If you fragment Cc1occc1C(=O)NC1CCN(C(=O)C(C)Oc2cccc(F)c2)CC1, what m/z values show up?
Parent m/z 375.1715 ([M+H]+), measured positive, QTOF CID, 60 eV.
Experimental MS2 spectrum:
30-100%: [109.0290]
5-30%: [95.0299	82.0659]
0-5%: [139.0560	111.0612	91.0547]
CCS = 189.7
